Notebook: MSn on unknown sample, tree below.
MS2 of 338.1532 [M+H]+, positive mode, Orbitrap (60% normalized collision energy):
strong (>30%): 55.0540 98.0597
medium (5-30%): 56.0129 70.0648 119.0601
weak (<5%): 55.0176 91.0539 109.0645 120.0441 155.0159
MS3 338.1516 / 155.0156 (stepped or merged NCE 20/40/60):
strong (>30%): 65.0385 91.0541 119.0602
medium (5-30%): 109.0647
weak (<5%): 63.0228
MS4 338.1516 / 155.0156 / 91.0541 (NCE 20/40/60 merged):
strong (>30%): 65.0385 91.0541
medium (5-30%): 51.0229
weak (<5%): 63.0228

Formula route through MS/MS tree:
C16H24N3O3S+, minus C9H17N3O gives C7H7O2S+, minus O2S gives C7H7+
{"formula": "C16H23N3O3S", "smiles": "c1(S(=O)(=O)N2CCN(C(=O)N3CCCC3)CC2)ccc(C)cc1", "name": "pyrrolidin-1-yl(4-tosylpiperazin-1-yl)methanone"}
